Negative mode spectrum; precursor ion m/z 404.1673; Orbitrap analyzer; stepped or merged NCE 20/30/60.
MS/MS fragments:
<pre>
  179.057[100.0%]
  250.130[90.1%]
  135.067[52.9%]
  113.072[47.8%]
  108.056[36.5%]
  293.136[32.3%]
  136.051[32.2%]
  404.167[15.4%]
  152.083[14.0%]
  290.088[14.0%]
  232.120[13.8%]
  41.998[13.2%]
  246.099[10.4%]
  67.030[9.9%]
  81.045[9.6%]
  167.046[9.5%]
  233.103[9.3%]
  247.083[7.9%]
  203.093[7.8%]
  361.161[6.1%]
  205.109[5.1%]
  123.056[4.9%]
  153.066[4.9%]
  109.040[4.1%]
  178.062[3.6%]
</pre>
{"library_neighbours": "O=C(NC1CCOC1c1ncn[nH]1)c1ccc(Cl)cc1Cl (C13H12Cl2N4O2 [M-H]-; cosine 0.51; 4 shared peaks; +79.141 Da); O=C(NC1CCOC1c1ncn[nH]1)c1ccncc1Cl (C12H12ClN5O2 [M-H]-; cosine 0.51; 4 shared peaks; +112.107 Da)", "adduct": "[M-H]-", "neutral_mass": "405.1761", "candidate_formulas": "C15H33FNO6PS (-1.1 ppm), C17H23N7O5 (-3.7 ppm), C13H27N9O2S2 (+4.1 ppm), C16H29FN5O2PS (-4.4 ppm); 57 CHNOPSFCl formulas within 5 ppm", "formula": "C17H23N7O5", "name": "Taltirelin", "smiles": "CN1C(=O)CC(C(=O)NC(Cc2cnc[nH]2)C(=O)N2CCCC2C(N)=O)NC1=O"}
